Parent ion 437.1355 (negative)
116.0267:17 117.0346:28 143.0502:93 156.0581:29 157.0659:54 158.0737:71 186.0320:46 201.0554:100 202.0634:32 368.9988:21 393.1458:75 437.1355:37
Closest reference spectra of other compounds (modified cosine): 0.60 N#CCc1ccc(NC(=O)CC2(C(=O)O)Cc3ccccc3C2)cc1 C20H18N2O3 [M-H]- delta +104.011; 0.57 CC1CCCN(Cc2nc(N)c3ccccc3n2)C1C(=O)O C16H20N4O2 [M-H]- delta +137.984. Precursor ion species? [M-H]-. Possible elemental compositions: C19H26F4N2OS2 (+1.2 ppm), C17H29ClFN4O2PS (+1.5 ppm), C17H28F5O3PS (+2.5 ppm), C26H21F3O3 (-3.4 ppm), C20H29ClF2O4S (-3.5 ppm); 127 CHNOPSFCl formulas within 5 ppm. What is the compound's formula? C26H21F3O3. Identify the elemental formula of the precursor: C26H20F3O3-. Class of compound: Benzenoids > Benzene and substituted derivatives > Biphenyls and derivatives. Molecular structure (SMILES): CC#CC(CC(=O)O)c1ccc(OCc2cccc(-c3ccc(C(F)(F)F)cc3)c2)cc1. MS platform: Orbitrap ID-X, MSn scans merged into one pseudo-MS2. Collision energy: stepped or merged NCE 15/20/40/60.
